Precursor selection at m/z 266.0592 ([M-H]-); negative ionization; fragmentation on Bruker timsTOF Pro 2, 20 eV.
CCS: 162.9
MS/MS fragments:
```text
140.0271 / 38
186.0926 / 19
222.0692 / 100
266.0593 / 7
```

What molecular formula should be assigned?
C13H14ClNO3
Assign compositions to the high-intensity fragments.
222.0692 C12H13ClNO-, 186.0926 C12H12NO-, 140.0271 C7H7ClN-
What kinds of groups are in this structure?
carboxylic acid; amide; benzene ring; aryl chloride
Structure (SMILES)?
Cc1ccc(NC(=O)C2(C(=O)O)CC2C)cc1Cl
